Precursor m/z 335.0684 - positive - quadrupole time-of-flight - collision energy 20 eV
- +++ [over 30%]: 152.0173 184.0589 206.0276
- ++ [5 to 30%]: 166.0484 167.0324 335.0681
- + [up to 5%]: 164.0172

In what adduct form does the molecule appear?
[M+H]+
Theoretical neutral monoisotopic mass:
334.0599
The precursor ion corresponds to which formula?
C13H14F3N2O3S+
What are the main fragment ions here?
166.0484 C6H7F3NO+
Composition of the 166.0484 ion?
C6H7F3NO+
Precursor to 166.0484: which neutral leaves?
C7H7NO2S
What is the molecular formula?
C13H13F3N2O3S
Degree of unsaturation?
7
Structure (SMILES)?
O=C(CCn1sc2ccccc2c1=O)NCC(O)C(F)(F)F
Which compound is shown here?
3-(3-oxo-2,3-dihydro-1,2-benzothiazol-2-yl)-N-[(2S)-3,3,3-trifluoro-2-hydroxypropyl]propanamide
